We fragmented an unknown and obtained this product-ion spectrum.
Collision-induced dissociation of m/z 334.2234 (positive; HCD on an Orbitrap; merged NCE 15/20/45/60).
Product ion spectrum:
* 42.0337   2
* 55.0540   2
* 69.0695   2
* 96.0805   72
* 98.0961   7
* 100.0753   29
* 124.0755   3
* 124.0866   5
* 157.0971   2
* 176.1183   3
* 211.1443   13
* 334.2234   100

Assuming [M+H]+, what neutral mass results? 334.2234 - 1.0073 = 333.2161 Da.
At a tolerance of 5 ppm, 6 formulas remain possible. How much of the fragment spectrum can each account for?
C17H27N5O2 -1.1 ppm, 100%
C16H31NO6 +3.0 ppm, 81%
C14H28FN5O3 -4.5 ppm, 98%
Candidate C17H27N5O2 preferred (-1.1 ppm, RDBE 7); candidates such as C14H28FN5O3 achieve the same coverage only with more heteroatom kinds.
Identify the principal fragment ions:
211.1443 C11H19N2O2+, loss of C6H9N3
124.0866 C6H10N3+, loss of C11H18N2O2
100.0753 C5H10NO+, loss of C12H18N4O; methylene-morpholinium
98.0961 C6H12N+, loss of C11H16N4O2
96.0805 C6H10N+, loss of C11H18N4O2
Assigned: 2-{4-[methyl(6-methylpyrimidin-4-yl)amino]piperidin-1-yl}-1-(morpholin-4-yl)ethan-1-one / C17H27N5O2 / Cc1cc(N(C)C2CCN(CC(=O)N3CCOCC3)CC2)ncn1
